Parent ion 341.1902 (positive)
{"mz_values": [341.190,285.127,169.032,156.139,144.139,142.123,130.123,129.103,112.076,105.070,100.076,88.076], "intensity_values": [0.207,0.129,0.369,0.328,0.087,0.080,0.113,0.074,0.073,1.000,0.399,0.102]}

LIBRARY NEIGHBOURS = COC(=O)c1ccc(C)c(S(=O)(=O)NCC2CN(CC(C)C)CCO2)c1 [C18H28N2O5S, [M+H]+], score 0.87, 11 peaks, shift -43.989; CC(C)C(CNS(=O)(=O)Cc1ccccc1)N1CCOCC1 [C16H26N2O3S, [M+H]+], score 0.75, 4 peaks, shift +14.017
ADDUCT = [M+H]+
FORMULA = C17H28N2O3S
FRAGMENTS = 285.127 C13H21N2O3S+, 169.032 C8H9O2S+, 156.139 C9H18NO+, 144.139 C8H18NO+, 130.123 C7H16NO+, 105.070 C8H9+, 100.076 C5H10NO+, 88.076 C4H10NO+
DIAGNOSTIC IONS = 100.076 = methylene-morpholinium
GROUPS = tertiary amine, sulfonamide, benzene ring, morpholine
SMILES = Cc1ccc(S(=O)(=O)NCC2CN(CC(C)C)CCO2)cc1C
INSTRUMENT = Bruker timsTOF Pro 2
COLLISION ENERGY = 40 eV
CCS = 187.9
